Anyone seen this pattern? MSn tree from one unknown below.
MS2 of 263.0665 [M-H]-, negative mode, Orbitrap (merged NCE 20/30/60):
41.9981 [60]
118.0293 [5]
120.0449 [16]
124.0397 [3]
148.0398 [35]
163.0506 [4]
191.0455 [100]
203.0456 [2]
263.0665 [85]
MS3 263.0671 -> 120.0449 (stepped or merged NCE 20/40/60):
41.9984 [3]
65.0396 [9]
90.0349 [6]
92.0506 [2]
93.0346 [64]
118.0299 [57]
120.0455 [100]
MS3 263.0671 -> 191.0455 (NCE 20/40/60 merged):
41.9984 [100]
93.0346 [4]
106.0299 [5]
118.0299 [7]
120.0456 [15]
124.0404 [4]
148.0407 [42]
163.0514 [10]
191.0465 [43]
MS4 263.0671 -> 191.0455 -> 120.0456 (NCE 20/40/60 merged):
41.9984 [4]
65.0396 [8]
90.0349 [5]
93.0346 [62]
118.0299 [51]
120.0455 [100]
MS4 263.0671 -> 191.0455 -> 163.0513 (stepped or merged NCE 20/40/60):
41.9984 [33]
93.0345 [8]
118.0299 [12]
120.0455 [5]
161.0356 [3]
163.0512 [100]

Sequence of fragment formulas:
C12H11N2O5- -(C5H5NO4)-> C7H6NO-
C12H11N2O5- -(C3H4O2)-> C9H7N2O3- -(C2HNO2)-> C7H6NO-
C12H11N2O5- -(C3H4O2)-> C9H7N2O3- -(CO)-> C8H7N2O2-
Neutral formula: C12H12N2O5. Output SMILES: O=C(O)CCNC(=O)c1ccc2c(c1)OCC(=O)N2.
